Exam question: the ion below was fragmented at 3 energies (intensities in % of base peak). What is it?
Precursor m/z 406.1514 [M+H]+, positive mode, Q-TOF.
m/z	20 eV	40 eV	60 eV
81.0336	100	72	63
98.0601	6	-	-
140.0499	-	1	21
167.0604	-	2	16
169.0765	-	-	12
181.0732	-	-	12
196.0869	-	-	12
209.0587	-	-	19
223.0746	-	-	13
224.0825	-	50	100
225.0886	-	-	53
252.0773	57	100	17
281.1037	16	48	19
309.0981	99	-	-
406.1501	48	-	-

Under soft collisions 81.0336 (C5H5O+) leads; under hard collisions 224.0825 (C13H10N3O+) leads.
{"formula": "C21H19N5O4", "smiles": "Cn1c(=O)[nH]c2ncc(-c3cccc(C(=O)NCC(=O)NCc4ccco4)c3)cc21", "name": "N-[(furan-2-yl)methyl]-2-[(3-{1-methyl-2-oxo-1H,2H,3H-imidazo[4,5-b]pyridin-6-yl}phenyl)formamido]acetamide"}
